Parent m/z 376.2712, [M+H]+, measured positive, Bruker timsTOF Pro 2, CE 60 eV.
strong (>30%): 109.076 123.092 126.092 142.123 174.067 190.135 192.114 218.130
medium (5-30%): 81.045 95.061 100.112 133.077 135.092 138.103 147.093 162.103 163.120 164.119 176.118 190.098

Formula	C20H33N5O2
Precursor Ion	C20H34N5O2+
Groups	amide, lactam, secondary amine, pyrazole
Smiles	CCn1cc(C2NC(=O)CCC2NC(C)CC(=O)N2CCCCCC2)cn1
